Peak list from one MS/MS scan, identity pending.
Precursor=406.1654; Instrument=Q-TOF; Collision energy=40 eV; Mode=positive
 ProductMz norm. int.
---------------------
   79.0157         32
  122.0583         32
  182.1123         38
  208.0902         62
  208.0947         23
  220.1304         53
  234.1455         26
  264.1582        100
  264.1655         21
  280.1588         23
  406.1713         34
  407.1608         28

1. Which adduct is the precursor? [M+Na]+
2. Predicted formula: C19H29NO5S
3. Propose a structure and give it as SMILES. CC(C)(C)CC(CO)NC(=O)C1(S(=O)(=O)c2ccccc2)CCOCC1
